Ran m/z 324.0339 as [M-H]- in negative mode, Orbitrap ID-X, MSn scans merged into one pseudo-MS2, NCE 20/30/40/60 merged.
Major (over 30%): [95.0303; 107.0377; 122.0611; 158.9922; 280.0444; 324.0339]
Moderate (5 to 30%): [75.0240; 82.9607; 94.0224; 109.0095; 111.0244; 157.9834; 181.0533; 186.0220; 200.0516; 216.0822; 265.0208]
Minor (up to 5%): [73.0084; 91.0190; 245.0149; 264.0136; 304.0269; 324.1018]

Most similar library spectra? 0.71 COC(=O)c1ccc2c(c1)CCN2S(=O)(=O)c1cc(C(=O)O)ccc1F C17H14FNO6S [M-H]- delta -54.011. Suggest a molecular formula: C14H12FNO5S. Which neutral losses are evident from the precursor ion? CO2 (carbon dioxide) to 280.0444. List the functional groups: carboxylic acid, methoxy, aniline nitrogen, sulfonamide, benzene ring, aryl fluoride. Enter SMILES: COc1ccccc1NS(=O)(=O)c1cc(C(=O)O)ccc1F.
